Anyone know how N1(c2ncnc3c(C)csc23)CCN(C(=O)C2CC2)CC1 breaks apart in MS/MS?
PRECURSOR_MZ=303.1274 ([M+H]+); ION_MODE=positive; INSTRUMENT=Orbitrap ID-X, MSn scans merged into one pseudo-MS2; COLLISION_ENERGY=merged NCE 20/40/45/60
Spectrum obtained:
>30%: 138.0913 [C8H12NO+] / 192.0589 [C9H10N3S+] / 303.1273 [C15H19N4OS+]
5-30%: 69.0333 [C4H5O+] / 70.0650 [C4H8N+] / 165.0481 / 235.1013 [C11H15N4S+]
<5%: 41.0386 [C3H5+] / 44.0495 [C2H6N+] / 56.0494 [C3H6N+] / 67.0541 / 124.0215 / 148.0214 / 149.0167 [C7H5N2S+] / 151.0324 [C7H7N2S+] / 166.0434 [C7H8N3S+]
